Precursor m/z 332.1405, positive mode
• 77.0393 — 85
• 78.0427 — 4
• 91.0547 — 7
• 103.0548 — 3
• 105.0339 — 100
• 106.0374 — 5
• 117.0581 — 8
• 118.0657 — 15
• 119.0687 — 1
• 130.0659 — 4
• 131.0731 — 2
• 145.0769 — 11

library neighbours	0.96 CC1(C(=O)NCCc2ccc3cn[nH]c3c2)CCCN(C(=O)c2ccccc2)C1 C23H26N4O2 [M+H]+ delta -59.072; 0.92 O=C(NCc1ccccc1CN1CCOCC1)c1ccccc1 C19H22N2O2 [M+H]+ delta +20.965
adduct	[M+H]+
candidate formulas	C14H19F2N3O4 (-3.4 ppm), C20H17N3O2 (+3.5 ppm), C8H23FN7O2PS (-7.1 ppm); 55 CHNOPSFCl formulas within 10 ppm
formula	C20H17N3O2
smiles	Cc1cc2cc(NC(=O)c3c(C)noc3-c3ccccc3)ccc2[nH]1
instrument	Bruker timsTOF Pro 2
collision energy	60 eV
ccs	181.2
